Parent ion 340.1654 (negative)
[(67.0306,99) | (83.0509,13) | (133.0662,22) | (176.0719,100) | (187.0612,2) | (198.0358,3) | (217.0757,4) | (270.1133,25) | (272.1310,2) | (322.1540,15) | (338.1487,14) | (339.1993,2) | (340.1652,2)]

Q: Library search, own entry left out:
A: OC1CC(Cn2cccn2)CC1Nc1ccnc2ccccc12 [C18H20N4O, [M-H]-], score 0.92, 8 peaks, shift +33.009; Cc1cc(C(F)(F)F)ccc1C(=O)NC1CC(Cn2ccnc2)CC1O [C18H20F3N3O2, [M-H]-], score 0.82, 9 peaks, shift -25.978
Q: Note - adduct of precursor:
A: [M-H]-
Q: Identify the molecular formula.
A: C19H23N3O3
Q: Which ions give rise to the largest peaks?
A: 176.0719 C10H10NO2-, 133.0662 C9H9O-, 67.0306 C3H3N2-
Q: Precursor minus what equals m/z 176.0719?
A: C9H12N2O
Q: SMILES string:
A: O=C(NC1CC(Cn2cccn2)CC1O)c1cccc2c1COCC2
Q: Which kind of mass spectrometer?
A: Bruker timsTOF Pro 2
Q: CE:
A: 40 eV
Q: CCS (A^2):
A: 191.4
